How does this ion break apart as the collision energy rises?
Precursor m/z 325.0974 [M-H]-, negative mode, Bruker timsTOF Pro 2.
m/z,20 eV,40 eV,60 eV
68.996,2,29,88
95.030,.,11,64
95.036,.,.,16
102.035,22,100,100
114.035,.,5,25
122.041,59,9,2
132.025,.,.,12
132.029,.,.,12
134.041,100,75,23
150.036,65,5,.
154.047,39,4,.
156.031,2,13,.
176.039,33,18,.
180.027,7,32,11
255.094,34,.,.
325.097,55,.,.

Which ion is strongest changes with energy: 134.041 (C8H5FN-) at the low end, 102.035 (C7H4N-) at the high end.
Formula: C16H14F4N2O
Smiles: O=C(NCc1ccc(F)cc1)NC(c1ccccc1)C(F)(F)F
